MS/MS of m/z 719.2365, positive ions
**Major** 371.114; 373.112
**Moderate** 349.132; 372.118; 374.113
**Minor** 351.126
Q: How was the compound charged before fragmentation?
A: [2M+Na]+
Q: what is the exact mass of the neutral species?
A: 348.1241
Q: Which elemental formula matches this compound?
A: C18H21ClN2O3
Q: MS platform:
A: Bruker timsTOF Pro 2
Q: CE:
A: stepped 20/40/60 eV
Q: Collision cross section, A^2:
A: 268.9
